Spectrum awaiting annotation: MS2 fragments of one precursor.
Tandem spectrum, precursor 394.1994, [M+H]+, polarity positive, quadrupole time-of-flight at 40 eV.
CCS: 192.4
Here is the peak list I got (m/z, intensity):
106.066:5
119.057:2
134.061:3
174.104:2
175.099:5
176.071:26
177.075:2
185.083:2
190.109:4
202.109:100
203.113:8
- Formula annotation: C20H23N7O2
- Best-matching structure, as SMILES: CCc1nnc(C2CN(C(=O)c3cccc(CNC(C)=O)c3)Cc3c[nH]nc32)[nH]1
